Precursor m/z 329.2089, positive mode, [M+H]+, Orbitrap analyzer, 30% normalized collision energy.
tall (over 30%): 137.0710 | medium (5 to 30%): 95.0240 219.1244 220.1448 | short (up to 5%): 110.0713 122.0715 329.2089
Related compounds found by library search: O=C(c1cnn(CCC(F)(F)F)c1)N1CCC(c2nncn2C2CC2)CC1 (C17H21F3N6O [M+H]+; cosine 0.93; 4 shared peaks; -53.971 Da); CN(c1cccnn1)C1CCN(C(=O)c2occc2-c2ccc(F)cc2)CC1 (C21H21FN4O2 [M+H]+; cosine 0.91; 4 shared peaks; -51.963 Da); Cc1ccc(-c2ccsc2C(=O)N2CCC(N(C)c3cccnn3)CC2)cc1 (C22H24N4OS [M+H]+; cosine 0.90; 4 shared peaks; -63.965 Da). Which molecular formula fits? C17H24N6O. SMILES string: CC(C)n1cc(C(=O)N2CCC(N(C)c3cccnn3)CC2)cn1.
